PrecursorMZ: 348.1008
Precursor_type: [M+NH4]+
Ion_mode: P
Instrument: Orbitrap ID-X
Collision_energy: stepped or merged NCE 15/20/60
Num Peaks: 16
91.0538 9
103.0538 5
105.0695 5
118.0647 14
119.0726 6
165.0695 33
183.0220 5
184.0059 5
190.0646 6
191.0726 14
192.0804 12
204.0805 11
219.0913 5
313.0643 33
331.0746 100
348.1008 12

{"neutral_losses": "H3N (ammonia from the adduct) to 331.0746", "formula": "C16H14N2O4S", "smiles": "N#Cc1ccccc1S(=O)(=O)NCCc1cccc(C(=O)O)c1"}
